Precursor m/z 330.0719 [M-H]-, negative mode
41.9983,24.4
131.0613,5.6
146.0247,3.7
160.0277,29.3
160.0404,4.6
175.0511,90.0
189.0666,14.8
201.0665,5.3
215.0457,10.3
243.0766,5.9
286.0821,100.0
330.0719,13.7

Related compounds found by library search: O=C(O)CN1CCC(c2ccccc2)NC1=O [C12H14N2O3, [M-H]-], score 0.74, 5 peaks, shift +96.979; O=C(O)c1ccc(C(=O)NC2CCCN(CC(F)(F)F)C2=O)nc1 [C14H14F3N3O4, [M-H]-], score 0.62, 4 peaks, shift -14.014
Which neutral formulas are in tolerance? C14H8F3N7 (-0.5 ppm), C8H16ClF2N7OS (-0.6 ppm), C9H14FN9S2 (-1.8 ppm), C13H15F2N3O3S (-3.1 ppm), C15H13N3O6 (-3.8 ppm); 36 CHNOPSFCl formulas within 5 ppm
Which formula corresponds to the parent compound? C15H13N3O6
From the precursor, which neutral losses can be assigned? CO2 (carbon dioxide) to 286.0821
What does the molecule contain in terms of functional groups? carboxylic acid, imide, aniline nitrogen, benzene ring
SMILES: O=C(O)CNc1cccc2c1C(=O)N(C1CCC(=O)NC1=O)C2=O
Substance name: Thalidomide-NH-CH2-COOH
Instrument: Orbitrap ID-X, MSn scans merged into one pseudo-MS2
Which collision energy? stepped or merged NCE 15/20/40/60
